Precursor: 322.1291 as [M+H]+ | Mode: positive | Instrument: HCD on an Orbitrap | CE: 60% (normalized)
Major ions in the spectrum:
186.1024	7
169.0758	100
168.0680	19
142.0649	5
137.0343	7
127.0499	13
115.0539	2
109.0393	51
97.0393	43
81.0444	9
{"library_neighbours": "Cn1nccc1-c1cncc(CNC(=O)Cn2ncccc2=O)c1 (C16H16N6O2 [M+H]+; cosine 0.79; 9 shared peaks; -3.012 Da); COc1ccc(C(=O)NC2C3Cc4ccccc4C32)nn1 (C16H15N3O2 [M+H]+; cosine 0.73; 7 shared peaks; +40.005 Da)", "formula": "C17H15N5O2", "groups": "amide, pyridine", "smiles": "O=C(Cn1ncccc1=O)NCc1cccnc1-c1cccnc1"}
